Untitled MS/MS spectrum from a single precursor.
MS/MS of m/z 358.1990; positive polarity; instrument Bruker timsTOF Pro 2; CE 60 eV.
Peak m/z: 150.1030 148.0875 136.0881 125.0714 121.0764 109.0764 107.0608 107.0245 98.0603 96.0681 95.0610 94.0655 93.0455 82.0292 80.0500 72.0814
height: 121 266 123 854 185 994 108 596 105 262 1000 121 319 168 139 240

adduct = [M+H]+
neutral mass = 357.1913
precursor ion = C17H24N7O2+
fragments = 125.0714 C6H9N2O+, 109.0764 C6H9N2+, 95.0610 C5H7N2+
formula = C17H23N7O2
rdbe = 10
groups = tertiary amine, morpholine, pyrazole, pyrimidine
smiles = CCN1CCOC(CNc2ncnc3onc(C)c23)C1c1cnn(C)c1
